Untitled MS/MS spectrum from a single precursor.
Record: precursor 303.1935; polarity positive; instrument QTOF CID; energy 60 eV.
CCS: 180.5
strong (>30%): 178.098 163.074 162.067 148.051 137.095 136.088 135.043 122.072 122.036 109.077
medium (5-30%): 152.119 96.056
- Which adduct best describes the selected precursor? [M+H]+
- What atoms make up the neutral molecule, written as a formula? C15H22N6O
- Predicted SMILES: CC(NC(=O)Nc1cnc(C(C)(C)C)nc1)c1cnn(C)c1
